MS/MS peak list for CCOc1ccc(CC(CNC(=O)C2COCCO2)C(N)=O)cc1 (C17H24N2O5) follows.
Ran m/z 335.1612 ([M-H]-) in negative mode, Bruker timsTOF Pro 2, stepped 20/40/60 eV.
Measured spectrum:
m/e = 335.1613, 130.0517, 86.0250, 291.1349, 204.1028, 119.0503, 192.1038, 291.1429
norm. int. = 999, 842, 842, 702, 458, 449, 420, 92
CCS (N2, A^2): 188.9
